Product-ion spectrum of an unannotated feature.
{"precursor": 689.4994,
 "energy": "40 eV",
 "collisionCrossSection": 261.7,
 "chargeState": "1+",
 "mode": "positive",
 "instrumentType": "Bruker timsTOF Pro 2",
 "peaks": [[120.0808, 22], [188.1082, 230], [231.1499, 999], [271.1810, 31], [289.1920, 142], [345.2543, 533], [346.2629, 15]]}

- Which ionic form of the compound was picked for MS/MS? [2M+H]+
- Neutral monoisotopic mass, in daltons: 344.2464
- Looking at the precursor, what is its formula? C42H65N4O4+
- Assign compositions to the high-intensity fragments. 345.2543 C21H33N2O2+, 289.1920 C17H25N2O2+, 271.1810 C17H23N2O+, 231.1499 C14H19N2O+, 188.1082 C12H14NO+
- What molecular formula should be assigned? C21H32N2O2
- Please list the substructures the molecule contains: lactam; secondary amine; benzene ring
- Annotation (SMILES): CC1(C)CC(NCc2ccc(CN3CCCC3=O)cc2)CC(C)(C)O1
